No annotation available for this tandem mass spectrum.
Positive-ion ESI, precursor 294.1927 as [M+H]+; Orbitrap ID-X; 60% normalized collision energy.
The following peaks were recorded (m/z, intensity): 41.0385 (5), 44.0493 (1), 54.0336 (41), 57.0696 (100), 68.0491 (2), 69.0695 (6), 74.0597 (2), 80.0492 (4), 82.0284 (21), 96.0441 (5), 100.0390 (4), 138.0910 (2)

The [M+H]+ assignment implies a neutral mass of 294.1927 - 1.0073 = 293.1854 Da.
How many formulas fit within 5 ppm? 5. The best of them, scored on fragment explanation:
C14H23N5O2 +0.8 ppm, 100%
C11H24FN5O3 -3.1 ppm, 83%
C12H28N3O3P -4.8 ppm, 83%
Formula C14H23N5O2 matches the most product ion signal (+0.8 ppm, 6 rings plus double bonds).
Peak-by-peak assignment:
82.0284 C4H4NO+, loss of C10H20N4O
80.0492 C5H6N+, loss of C9H18N4O2
57.0696 C4H9+, loss of C10H15N5O2; butyl cation
54.0336 C3H4N+, loss of C11H20N4O2
41.0385 C3H5+, loss of C11H19N5O2
Substructures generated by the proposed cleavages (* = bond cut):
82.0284 *Cc1coc(*)n1
57.0696 *C(C)(C)C
54.0336 *CC(N)C*
The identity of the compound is COCC(N)Cc1cn(Cc2coc(C(C)(C)C)n2)nn1, formula C14H23N5O2.
This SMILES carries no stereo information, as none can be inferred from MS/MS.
